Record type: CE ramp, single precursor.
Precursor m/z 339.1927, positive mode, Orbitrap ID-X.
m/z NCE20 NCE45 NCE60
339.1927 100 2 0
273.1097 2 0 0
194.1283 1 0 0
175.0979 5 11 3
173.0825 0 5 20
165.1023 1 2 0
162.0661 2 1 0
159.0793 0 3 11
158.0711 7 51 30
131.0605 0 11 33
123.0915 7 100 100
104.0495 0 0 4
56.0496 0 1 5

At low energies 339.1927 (C18H23N6O+) dominates the spectrum; 123.0915 (C7H11N2+) does so at high energies.
adduct	[M+H]+
fragments	175.0979 C9H11N4+; 173.0825 C9H9N4+; 158.0711 C9H8N3+; 131.0605 C8H7N2+; 123.0915 C7H11N2+
formula	C18H22N6O
smiles	Cc1nn(C)c(C)c1CCC(=O)NCc1ccc(-n2ccnc2)nc1
